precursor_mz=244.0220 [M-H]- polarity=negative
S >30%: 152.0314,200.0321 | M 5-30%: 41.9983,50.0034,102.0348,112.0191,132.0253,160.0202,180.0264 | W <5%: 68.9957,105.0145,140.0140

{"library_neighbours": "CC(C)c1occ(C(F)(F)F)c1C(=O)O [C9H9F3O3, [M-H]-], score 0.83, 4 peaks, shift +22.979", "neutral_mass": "245.0300", "candidate_formulas": "C8H11N3O2S2 (0.0 ppm), C7H13ClFNO3S (+1.7 ppm), C16H7NS (-2.6 ppm), C10H6F3NO3 (-2.9 ppm), C5H9F2N3O4S (+4.5 ppm); 15 CHNOPSFCl formulas within 5 ppm", "formula": "C10H6F3NO3", "fragments": "200.0321 C9H5F3NO-; 180.0264 C9H4F2NO-; 152.0314 C8H4F2N-; 112.0191 C8H2N-; 102.0348 C7H4N-", "smiles": "Cc1cc(C(F)(F)F)c2cc(C(=O)O)oc2n1", "instrument": "Orbitrap ID-X, MSn scans merged into one pseudo-MS2", "collision_energy": "stepped or merged NCE 15/20/40/60"}
